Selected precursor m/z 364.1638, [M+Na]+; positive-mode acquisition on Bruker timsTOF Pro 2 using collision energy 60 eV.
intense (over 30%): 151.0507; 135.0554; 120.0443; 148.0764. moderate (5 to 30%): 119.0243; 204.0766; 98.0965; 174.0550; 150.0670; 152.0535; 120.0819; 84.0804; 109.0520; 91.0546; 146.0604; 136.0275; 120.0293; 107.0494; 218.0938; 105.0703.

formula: C19H23N3O3
precursor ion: C19H23N3NaO3+
fragments: 151.0507 C7H7N2O2+, 135.0554 C7H7N2O+, 120.0443 C7H6NO+
groups: amide; aniline nitrogen; benzene ring; piperidine
smiles: Cc1cc(CN2CC(C(=O)N3CCCCC3)Oc3ccccc32)no1
